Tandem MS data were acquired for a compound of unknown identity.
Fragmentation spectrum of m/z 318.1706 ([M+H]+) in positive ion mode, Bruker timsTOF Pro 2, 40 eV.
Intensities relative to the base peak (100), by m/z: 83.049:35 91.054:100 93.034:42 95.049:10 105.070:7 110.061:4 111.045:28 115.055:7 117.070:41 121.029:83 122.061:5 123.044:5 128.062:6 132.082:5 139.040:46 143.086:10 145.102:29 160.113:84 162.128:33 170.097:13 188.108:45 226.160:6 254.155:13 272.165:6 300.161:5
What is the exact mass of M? 317.1627
Elemental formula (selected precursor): C18H24NO4+
Major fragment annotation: 160.113 C11H14N+; 121.029 C7H5O2+; 91.054 C7H7+
Loss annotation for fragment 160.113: C7H10O4
Neutral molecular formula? C18H23NO4
SMILES: c1cccc(CC2CCCN2C(=O)C2=CC(O)C(O)C(O)C2)c1
Which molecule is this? (1R,2S,3R)-5-(2-benzylpyrrolidine-1-carbonyl)cyclohex-4-ene-1,2,3-triol
